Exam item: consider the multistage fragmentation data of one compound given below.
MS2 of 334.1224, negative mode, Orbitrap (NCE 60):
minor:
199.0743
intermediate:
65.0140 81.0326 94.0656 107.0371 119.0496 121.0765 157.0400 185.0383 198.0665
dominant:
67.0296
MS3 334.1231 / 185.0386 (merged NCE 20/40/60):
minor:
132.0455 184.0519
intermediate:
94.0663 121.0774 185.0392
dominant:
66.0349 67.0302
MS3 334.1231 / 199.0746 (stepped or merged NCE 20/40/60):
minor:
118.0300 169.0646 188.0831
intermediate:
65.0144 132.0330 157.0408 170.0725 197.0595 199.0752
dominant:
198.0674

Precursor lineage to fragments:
C16H20N3O3S-, minus C9H11NO gives C7H9N2O2S-
ADDUCT	[M-H]-
FORMULA	C16H21N3O3S
SMILES	CC(C)Oc1ccccc1NS(=O)(=O)c1ccnn1C1CCC1
